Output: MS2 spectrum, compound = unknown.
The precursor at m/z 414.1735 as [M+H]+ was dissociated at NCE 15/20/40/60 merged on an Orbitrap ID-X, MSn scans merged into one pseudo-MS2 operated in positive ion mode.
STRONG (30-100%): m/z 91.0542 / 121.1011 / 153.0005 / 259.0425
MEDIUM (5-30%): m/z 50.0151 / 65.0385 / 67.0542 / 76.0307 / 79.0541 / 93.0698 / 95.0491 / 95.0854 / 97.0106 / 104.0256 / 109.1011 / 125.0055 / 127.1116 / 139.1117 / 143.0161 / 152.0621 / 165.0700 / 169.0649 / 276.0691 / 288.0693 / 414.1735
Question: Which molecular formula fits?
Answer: C23H27NO4S
Question: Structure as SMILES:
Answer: O=S(=O)(Cc1ccccc1)c1cccc(C(=O)NCC2(C)CCOC2C2CC2)c1
